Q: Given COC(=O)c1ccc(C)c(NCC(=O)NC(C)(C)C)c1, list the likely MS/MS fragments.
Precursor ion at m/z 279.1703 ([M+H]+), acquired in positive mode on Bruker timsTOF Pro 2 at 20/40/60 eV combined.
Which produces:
77.0384=4 [C6H5+]  89.0388=6 [C7H5+]  91.0543=18 [C7H7+]  106.0415=3 [C7H6O+]  117.0342=4 [C8H5O+]  117.0576=7 [C8H7N+]  118.0654=27 [C8H8N+]  119.0491=4 [C8H7O+]  120.0810=5 [C8H10N+]  121.0650=8 [C8H9O+]  146.0606=8 [C9H8NO+]  149.0598=4 [C9H9O2+]  178.0871=100 [C10H12NO2+]  191.0822=62 [C10H11N2O2+]  223.1079=3 [C11H15N2O3+]  247.1451=31 [C14H19N2O2+]
CCS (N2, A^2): 172.9
